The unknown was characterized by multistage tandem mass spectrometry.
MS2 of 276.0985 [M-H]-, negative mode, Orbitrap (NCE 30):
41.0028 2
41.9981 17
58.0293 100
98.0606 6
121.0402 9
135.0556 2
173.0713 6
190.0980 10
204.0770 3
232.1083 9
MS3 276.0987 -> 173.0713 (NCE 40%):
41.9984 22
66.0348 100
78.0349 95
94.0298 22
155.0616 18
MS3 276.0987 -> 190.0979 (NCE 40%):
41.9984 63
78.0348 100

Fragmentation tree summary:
C13H14N3O4- -(C3H5NO3)-> C10H9N2O-
C13H14N3O4- -(C3H2O3)-> C10H12N3O-
formula: C13H15N3O4
smiles: CC(=O)NC1CCN(C(=O)c2ccc(C(=O)O)nc2)C1
